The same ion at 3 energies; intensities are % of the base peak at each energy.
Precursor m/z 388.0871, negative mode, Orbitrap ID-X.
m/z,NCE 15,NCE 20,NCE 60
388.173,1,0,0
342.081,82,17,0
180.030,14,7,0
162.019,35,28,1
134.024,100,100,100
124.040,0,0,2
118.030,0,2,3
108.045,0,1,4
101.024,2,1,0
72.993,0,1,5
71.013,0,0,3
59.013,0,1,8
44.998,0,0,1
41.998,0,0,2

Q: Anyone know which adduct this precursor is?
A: [M+HCOO]-
Q: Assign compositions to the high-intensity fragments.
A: 342.081 C14H16NO9-, 180.030 C8H6NO4-, 162.019 C8H4NO3-, 134.024 C7H4NO2-
Q: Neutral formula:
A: C14H17NO9
Q: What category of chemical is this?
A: Organic oxygen compounds > Organooxygen compounds > Carbohydrates and carbohydrate conjugates
Q: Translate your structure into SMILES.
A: O=C1C(OC2OC(CO)C(O)C(O)C2O)Oc2ccccc2N1O
Q: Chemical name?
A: DIBOA beta-D-glucoside
